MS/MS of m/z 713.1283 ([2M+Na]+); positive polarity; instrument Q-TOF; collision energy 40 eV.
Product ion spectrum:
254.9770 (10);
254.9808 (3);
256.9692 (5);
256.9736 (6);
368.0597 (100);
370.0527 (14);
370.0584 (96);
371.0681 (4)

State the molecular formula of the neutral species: C13H20BrN3O3. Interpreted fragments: 254.9770 C9H8BrN2O2+. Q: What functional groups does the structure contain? carboxylic acid, amide, pyrazole, aryl bromide. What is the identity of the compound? (2S,3S)-2-{[4-bromo-3-(propan-2-yl)-1H-pyrazol-5-yl]formamido}-3-methylpentanoic acid. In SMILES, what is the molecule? CCC(C)C(NC(=O)c1[nH]nc(C(C)C)c1Br)C(=O)O.
